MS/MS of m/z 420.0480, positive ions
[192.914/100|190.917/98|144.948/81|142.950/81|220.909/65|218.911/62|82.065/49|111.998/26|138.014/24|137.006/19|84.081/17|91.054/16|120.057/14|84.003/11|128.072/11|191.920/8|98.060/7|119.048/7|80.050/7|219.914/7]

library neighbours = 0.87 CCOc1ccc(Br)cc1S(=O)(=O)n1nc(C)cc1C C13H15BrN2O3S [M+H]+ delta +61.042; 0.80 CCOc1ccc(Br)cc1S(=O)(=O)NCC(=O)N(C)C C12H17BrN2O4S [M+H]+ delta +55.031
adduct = [M+H]+
formula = C16H22BrNO5S
diagnostic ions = 84.081 = tetrahydropyridinium (piperidine type)
groups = ester, sulfonamide, benzene ring, piperidine, aryl bromide
smiles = CCOC(=O)C1CCN(S(=O)(=O)c2cc(Br)ccc2OCC)CC1
instrument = Bruker timsTOF Pro 2
collision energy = 60 eV
ccs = 183.0
